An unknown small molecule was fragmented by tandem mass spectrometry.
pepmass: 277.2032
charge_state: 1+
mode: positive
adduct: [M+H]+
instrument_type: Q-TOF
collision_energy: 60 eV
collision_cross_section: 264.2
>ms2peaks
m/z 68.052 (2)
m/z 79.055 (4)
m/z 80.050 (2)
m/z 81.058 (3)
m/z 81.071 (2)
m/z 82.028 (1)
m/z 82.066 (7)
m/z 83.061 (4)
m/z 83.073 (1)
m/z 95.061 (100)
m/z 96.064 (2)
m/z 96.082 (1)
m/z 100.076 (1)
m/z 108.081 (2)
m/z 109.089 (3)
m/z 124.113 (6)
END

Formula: C15H24N4O. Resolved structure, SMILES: CN(Cc1nccn1C)C(=O)C1CCCNC1C1CC1. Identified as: (2R,3R)-2-cyclopropyl-N-methyl-N-[(1-methyl-1H-imidazol-2-yl)methyl]piperidine-3-carboxamide.
